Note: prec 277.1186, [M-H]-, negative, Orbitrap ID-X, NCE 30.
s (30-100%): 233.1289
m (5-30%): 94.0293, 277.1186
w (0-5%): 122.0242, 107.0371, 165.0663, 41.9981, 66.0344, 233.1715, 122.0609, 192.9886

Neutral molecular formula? C14H18N2O4
Assign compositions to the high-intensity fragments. 233.1289 C13H17N2O2-; 122.0242 C6H4NO2-; 94.0293 C5H4NO-
Can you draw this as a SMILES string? COCc1cncc(C(=O)N2CCCC(C(=O)O)C2)c1
